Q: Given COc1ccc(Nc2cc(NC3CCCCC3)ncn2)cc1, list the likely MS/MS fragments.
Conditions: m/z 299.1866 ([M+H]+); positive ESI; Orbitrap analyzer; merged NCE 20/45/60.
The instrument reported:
mass,Abundance,Ion
45.0447,29,
55.0541,22,C4H7+
83.0855,5,C6H11+
108.0569,2,C7H8O+
146.0600,4,
149.0709,3,
173.0712,68,
174.0903,2,
190.0978,4,
202.0852,6,C10H10N4O+
217.1089,85,C11H13N4O+
299.1876,100,C17H23N4O+
